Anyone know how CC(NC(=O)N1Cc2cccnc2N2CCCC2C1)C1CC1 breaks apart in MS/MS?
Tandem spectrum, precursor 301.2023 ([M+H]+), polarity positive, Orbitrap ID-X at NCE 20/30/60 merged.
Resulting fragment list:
# moderate [5-30%]
161.1073 [C10H13N2+] 121.0759 [C7H9N2+] 216.1131 [C12H14N3O+] 110.0599 [C6H8NO+] 145.0759 [C9H9N2+]
# intense [above 30% of base peak]
190.1338 [C11H16N3+] 301.2027 [C17H25N4O+] 173.1074 [C11H13N2+]
